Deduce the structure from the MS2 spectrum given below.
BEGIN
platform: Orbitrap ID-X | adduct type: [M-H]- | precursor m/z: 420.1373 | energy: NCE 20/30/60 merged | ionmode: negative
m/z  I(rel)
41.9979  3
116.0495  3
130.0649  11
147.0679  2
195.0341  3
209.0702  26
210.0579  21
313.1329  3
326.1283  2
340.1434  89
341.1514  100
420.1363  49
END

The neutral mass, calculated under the [M-H]- assumption, is 420.1373 + 1.0073 = 421.1446 Da.
Accurate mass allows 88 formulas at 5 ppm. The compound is C23H23N3O3S (-3.4 ppm, 14 rings plus double bonds).
Identify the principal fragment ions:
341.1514 C22H19N3O-, loss of CH3O2S
340.1434 C22H18N3O-, loss of CH4O2S
210.0579 C10H12NO2S-, loss of C13H10N2O
209.0702 C13H9N2O-, loss of C10H13NO2S
130.0649 C9H8N-, loss of C14H14N2O3S
Cleaved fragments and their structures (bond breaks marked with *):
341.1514 *N1CCCc2cc(C(=O)Nc3ccc(Cc4ccncc4)cc3)ccc21
340.1434 *N1CCCc2cc(C(=O)Nc3ccc(Cc4ccncc4)cc3)ccc21
210.0579 *c1ccc2c(c1)CCCN2S(C)(=O)=O
209.0702 *C(=O)Nc1ccc(Cc2ccncc2)cc1
This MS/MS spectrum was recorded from CS(=O)(=O)N1CCCc2cc(C(=O)Nc3ccc(Cc4ccncc4)cc3)ccc21, which has the formula C23H23N3O3S.
